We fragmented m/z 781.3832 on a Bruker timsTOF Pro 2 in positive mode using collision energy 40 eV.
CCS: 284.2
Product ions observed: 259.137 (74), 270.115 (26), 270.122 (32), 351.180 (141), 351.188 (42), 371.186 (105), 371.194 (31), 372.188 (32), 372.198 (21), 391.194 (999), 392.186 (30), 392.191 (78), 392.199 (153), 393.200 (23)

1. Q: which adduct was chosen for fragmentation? [2M+H]+
2. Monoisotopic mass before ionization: 390.1867
3. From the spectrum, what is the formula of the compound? C20H24F2N4O2
4. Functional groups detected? amide, benzene ring, piperidine, pyrazole
5. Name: 2-[3-(difluoromethyl)-1H-pyrazol-1-yl]-N-[1-(3-phenylpropanoyl)piperidin-4-yl]acetamide
6. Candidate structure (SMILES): O=C(Cn1ccc(C(F)F)n1)NC1CCN(C(=O)CCc2ccccc2)CC1
